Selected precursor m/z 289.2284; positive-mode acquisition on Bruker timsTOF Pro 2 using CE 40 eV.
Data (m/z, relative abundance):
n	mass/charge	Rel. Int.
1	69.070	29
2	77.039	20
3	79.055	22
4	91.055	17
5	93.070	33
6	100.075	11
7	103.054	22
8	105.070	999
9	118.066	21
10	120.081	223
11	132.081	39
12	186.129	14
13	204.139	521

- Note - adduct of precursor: [M+H]+
- Empirical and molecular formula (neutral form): C18H28N2O
- Output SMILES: CC(NCc1ccccc1CN1CCC(O)CC1)C1CC1
